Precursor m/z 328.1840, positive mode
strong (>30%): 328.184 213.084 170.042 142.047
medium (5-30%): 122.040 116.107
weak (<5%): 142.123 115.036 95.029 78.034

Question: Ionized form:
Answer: [M+H]+
Question: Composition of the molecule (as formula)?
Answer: C16H23F2N3O2
Question: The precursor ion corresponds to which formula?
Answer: C16H24F2N3O2+
Question: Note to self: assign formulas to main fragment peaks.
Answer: 213.084 C10H11F2N2O+, 170.042 C8H6F2NO+, 142.047 C7H6F2N+, 122.040 C7H5FN+, 116.107 C6H14NO+
Question: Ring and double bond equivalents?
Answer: 6
Question: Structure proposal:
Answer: O=C(NCCN1CCOC(CC)C1)c1ccc(C(C)(F)F)nc1
Question: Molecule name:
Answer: 6-(1,1-difluoroethyl)-N-[2-(2-ethylmorpholin-4-yl)ethyl]pyridine-3-carboxamide
Question: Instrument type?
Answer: Bruker timsTOF Pro 2
Question: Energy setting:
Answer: stepped 20/40/60 eV
Question: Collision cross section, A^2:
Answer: 183.6
